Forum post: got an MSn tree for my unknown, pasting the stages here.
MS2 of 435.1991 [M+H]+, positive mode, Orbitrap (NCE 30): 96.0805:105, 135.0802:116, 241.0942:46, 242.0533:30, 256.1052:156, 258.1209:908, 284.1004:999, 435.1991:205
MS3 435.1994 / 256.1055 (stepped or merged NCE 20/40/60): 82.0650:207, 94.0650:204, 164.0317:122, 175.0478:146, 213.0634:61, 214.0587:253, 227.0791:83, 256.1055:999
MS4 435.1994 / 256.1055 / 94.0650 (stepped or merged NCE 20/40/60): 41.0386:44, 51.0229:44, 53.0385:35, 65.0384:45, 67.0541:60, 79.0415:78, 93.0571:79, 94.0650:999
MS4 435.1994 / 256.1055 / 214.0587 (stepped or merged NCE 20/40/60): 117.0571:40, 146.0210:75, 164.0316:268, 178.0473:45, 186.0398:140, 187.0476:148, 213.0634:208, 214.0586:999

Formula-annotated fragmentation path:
C22H26F3N4O2+, minus C10H13NO2 gives C12H13F3N3+, minus C6H5F3N2 gives C6H8N+
C22H26F3N4O2+, minus C10H13NO2 gives C12H13F3N3+, minus C3H6 gives C9H7F3N3+
FORMULA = C22H25F3N4O2
NAME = N-[2-(4-methoxyphenyl)ethyl]-5-[5-(trifluoromethyl)pyridin-2-yl]-octahydropyrrolo[3,4-b]pyrrole-1-carboxamide
SMILES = COc1ccc(CCNC(=O)N2CCC3CN(c4ccc(C(F)(F)F)cn4)CC32)cc1
